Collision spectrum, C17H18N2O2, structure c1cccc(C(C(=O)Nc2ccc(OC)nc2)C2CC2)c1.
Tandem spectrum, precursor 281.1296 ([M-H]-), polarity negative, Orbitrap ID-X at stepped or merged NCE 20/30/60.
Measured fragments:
[281.1296, 100]|[135.0194, 12]|[131.0861, 48]|[123.0558, 3]|[108.0324, 7]
